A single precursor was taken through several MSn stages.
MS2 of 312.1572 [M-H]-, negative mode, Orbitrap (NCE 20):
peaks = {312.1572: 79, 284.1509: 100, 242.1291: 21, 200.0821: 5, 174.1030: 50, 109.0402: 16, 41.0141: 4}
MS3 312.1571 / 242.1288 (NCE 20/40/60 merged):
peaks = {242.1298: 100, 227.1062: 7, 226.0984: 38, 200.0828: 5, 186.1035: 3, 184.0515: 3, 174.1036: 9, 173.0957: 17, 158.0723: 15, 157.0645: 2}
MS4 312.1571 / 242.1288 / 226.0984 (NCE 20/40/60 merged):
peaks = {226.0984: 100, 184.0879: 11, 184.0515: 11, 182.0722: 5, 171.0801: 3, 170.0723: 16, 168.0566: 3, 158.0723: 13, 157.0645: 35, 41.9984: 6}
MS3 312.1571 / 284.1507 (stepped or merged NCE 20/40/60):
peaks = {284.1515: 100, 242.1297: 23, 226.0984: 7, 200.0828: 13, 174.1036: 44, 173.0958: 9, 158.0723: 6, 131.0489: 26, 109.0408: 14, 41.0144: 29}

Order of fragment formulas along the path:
C15H18N7O-, minus CH2N4 gives C14H16N3O-, minus CH4 gives C13H12N3O-
C15H18N7O-, minus N2 gives C15H18N5O-
Q: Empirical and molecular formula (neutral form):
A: C15H19N7O
Q: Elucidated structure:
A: CC(C)c1nc2ccc(NC(=O)CCCn3cnnn3)cc2[nH]1
